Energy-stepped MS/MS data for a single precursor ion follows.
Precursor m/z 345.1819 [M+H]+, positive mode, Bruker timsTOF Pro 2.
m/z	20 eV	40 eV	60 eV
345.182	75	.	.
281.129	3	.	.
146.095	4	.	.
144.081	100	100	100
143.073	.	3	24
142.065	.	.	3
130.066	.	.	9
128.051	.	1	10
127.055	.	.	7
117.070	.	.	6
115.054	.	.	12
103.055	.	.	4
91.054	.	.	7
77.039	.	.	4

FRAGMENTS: 144.081 C10H10N+, 143.073 C10H9N+, 128.051 C9H6N+, 115.054 C9H7+
FORMULA: C19H24N2O4
SMILES: CCOC(=O)C1(O)CCN(C(=O)Cn2cc(C)c3ccccc32)CC1
